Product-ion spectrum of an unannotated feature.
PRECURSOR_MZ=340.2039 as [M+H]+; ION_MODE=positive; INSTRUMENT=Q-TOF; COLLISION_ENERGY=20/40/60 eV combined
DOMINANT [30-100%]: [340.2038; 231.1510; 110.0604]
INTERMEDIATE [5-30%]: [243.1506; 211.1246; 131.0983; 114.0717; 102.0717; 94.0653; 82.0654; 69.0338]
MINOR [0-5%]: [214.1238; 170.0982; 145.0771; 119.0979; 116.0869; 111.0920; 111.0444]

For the [M+H]+ case the neutral comes to 340.2039 - 1.0073 = 339.1966 Da.
Q: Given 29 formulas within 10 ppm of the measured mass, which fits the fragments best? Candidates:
C10H26FN9OS +0.3 ppm, 94%
C17H26FN3O3 +2.4 ppm, 98%
C11H27FN7O2P +5.4 ppm, 96%
C10H23F2N9O2 +6.9 ppm, 84%
C17H26FN3O3 accounts for the largest share of fragment intensity and is selected (+2.4 ppm, RDBE 6).
Candidate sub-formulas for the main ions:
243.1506 C12H20FN2O2+, loss of C5H7NO
231.1510 C11H20FN2O2+, loss of C6H7NO
131.0983 C6H12FN2+, loss of C11H15NO3
110.0604 C6H8NO+, loss of C11H19FN2O2
102.0717 C5H9FN+, loss of C12H18N2O3
94.0653 C6H8N+, loss of C11H19FN2O3
69.0338 C4H5O+, loss of C13H22FN3O2
Structural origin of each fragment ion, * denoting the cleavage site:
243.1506 *CN1CC(F)CC1CNC(=O)C1CCOC1C
231.1510 *N1CC(F)CC1CNC(=O)C1CCOC1C
131.0983 *CN1CC(F)CC1CN*
110.0604 *Cc1nc(C)c(C)o1
Solution: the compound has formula C17H26FN3O3 and SMILES Cc1nc(CN2CC(F)CC2CNC(=O)C2CCOC2C)oc1C.
